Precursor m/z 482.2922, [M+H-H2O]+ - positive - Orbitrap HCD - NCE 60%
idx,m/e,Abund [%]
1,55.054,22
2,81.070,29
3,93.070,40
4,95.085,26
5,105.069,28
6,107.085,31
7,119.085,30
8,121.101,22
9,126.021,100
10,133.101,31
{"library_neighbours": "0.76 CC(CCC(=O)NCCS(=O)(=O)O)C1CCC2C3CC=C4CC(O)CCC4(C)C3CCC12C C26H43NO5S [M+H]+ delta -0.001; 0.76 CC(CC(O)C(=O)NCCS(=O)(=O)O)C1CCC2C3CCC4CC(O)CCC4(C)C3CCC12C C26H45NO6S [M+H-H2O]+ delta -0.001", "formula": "C26H45NO6S", "precursor_ion": "C26H44NO5S+", "fragments": "133.101 C10H13+, 126.021 C2H8NO3S+, 119.085 C9H11+, 107.085 C8H11+, 105.069 C8H9+, 95.085 C7H11+, 93.070 C7H9+, 81.070 C6H9+", "class": "Bile acids, alcohols and derivatives", "smiles": "CC(CCC(=O)NCCS(=O)(=O)O)C1CCC2C3C(O)CC4CC(O)CCC4(C)C3CCC12C", "main_genus": "Homo"}
